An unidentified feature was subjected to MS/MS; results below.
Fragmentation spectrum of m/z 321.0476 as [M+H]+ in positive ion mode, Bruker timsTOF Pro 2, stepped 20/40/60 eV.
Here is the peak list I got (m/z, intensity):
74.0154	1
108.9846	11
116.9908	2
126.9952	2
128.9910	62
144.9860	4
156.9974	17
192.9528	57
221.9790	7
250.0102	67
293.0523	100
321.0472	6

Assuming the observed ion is [M+H]+, M is 321.0476 - 1.0073 = 320.0403 Da.
Within 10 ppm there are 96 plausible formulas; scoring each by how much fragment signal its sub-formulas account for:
C13H12N4O2S2 +0.5 ppm, 99%
C8H15F2N2O5PS -1.3 ppm, 100%
C12H14ClFN2O3S +1.7 ppm, 99%
C10H13N2O8P -2.0 ppm, 100%
C11H14FN2O4PS +2.3 ppm, 100%
Both C12H14ClFN2O3S and C10H13N2O8P annotate the same product ions, yet the formula is C12H14ClFN2O3S (+1.7 ppm, RDBE 6).
Consistent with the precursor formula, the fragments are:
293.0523 C11H15ClFN2O2S+, loss of carbon monoxide (CO)
250.0102 C9H10ClFNO2S+, loss of C3H5NO
221.9790 C7H6ClFNO2S+, loss of C5H9NO
192.9528 C6H3ClFO2S+, loss of C6H12N2O
These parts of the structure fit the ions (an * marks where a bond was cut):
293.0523 *NCCCN(C(*)C)S(=O)(=O)c1cc(Cl)ccc1F
221.9790 *CN(*)S(=O)(=O)c1cc(Cl)ccc1F
192.9528 *S(=O)(=O)c1cc(Cl)ccc1F
The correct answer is 4-(5-chloro-2-fluorobenzenesulfonyl)-3-methyl-1,4-diazepan-2-one, C12H14ClFN2O3S, SMILES CC1C(=O)NCCCN1S(=O)(=O)c1cc(Cl)ccc1F.
